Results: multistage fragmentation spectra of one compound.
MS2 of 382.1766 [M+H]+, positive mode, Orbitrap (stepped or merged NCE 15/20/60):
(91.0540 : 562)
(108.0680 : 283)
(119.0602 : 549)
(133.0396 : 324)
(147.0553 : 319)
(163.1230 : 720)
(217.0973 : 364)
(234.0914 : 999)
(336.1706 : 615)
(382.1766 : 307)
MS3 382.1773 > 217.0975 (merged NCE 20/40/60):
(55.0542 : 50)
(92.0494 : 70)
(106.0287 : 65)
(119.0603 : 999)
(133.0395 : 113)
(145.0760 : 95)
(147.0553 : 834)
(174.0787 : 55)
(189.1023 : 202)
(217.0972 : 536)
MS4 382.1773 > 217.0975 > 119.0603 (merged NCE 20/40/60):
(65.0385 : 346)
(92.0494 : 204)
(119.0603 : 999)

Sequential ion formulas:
C21H24N3O4+ -(C9H11NO2)-> C12H13N2O2+ -(C5H6O2)-> C7H7N2+
Formula: C21H23N3O4
Smiles: CC(C)C1C(=O)Nc2ccccc2N1C(=O)NC(Cc1ccccc1)C(=O)O
